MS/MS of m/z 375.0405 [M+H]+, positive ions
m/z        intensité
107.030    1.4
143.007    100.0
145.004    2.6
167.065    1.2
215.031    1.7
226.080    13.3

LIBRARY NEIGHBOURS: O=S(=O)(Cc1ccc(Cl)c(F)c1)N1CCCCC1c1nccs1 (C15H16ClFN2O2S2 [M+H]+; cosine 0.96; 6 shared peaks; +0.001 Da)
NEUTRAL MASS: 374.0326
CANDIDATE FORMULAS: C12H11FN4O7S (-0.1 ppm), C17H20Cl2OS2 (-0.1 ppm), C9H11F4N6O2PS (-1.5 ppm), C15H16ClFN2O2S2 (+1.7 ppm), C8H17ClF2N2O8S (-8.0 ppm); 201 CHNOPSFCl formulas within 10 ppm
FORMULA: C15H16ClFN2O2S2
SMILES: O=S(=O)(Cc1cc(Cl)ccc1F)N1CCCCC1c1nccs1
INSTRUMENT: Bruker timsTOF Pro 2
COLLISION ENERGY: 40 eV
CCS: 175.5
